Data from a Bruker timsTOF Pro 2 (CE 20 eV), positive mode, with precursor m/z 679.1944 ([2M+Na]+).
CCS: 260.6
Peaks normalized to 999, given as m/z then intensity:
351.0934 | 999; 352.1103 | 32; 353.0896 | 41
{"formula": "C13H20N4O2S2", "precursor_ion": "C26H40N8NaO4S4+"}
